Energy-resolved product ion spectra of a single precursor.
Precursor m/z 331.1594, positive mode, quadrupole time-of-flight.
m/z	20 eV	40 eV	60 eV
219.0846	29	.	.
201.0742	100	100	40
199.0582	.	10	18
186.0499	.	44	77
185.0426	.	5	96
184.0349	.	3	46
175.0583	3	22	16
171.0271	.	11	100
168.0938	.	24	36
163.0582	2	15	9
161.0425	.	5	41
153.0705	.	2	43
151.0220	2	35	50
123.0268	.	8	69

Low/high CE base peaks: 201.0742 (C13H13S+) / 171.0271 (C11H7S+).
{"adduct": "[M+H]+", "formula": "C17H22N4OS", "smiles": "O=C(NCc1ncnn1C)c1cc(C)ccc1SC1CCCC1"}
